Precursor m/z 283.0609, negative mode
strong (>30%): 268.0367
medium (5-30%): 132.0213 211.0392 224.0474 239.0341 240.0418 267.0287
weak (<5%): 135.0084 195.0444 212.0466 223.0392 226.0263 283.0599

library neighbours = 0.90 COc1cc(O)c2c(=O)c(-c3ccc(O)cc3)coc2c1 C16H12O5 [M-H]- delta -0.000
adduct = [M-H]-
formula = C16H12O5
fragments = 268.0367 C15H8O5-; 267.0287 C15H7O5-; 239.0341 C14H7O4-
neutral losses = CH3 (a methyl radical) to 268.0367
class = Isoflavonoids / O-methylated isoflavonoids
np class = Shikimates and Phenylpropanoids / Isoflavonoids
name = biochanin A
smiles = COc1ccc(-c2coc3cc(O)cc(O)c3c2=O)cc1
reported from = Trifolium pratense, Trifolium repens, Cicer arietinum and others
instrument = Orbitrap ID-X
collision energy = NCE 45
